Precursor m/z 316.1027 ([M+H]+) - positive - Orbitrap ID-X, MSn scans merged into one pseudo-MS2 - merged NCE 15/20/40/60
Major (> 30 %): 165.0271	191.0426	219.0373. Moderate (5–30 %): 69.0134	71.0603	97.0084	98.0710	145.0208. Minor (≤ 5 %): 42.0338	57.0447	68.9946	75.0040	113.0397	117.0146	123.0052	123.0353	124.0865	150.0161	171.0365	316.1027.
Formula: C12H12F3N5O2
Connectivity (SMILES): O=c1ccc(C(F)(F)F)nn1C(C)C(=O)Nc1cnn(C)c1
